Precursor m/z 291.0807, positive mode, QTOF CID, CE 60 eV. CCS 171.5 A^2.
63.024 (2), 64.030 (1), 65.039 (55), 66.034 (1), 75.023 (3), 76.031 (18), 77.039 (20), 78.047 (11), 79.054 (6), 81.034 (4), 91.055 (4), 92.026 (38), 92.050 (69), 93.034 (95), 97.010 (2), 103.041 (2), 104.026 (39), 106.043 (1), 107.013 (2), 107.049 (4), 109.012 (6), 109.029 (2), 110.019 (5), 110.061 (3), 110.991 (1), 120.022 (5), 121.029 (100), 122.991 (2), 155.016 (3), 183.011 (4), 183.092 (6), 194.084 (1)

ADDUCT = [M+H]+
NEUTRAL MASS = 290.0725
FORMULA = C14H14N2O3S
DIAGNOSTIC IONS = 77.039 = phenyl
GROUPS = amide; sulfone; benzene ring; pyridine
SMILES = Cc1cccc(NC(=O)c2ccc(S(C)(=O)=O)cc2)n1
